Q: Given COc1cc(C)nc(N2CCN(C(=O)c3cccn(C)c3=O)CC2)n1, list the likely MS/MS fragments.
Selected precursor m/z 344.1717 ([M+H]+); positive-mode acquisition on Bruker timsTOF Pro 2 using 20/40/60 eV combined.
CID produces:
m/z (Th)  abundance  ion
78.0339  0.06  C5H4N+
80.0496  0.05  C5H6N+
108.0447  0.06  C6H6NO+
135.0559  0.03  C7H7N2O+
136.0398  1.00  C7H6NO2+
179.0820  0.05  C9H11N2O2+
344.1725  0.55  C17H22N5O3+
CCS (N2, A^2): 174.1
